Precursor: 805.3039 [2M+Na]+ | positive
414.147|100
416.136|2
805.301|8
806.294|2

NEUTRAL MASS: 391.1566
FORMULA: C19H25N3O4S
INSTRUMENT: Bruker timsTOF Pro 2
COLLISION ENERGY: 20 eV
CCS: 275.7
